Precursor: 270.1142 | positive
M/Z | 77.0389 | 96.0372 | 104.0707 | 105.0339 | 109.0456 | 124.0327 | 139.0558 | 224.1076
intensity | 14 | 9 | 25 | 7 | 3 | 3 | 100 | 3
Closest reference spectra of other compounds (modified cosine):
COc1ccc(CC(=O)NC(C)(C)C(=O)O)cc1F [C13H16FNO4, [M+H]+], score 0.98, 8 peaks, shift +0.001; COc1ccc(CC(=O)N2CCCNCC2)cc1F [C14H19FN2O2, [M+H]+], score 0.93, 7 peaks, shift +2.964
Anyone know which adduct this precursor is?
[M+H]+
Proposed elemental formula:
C13H16FNO4
Key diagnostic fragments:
109.0456 = fluorobenzyl, 77.0389 = phenyl
Known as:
2-[2-(3-fluoro-4-methoxyphenyl)acetamido]butanoic acid
Connectivity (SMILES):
CCC(NC(=O)Cc1ccc(OC)c(F)c1)C(=O)O
Which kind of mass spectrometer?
Bruker timsTOF Pro 2
Energy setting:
stepped 20/40/60 eV
Collision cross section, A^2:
161.3
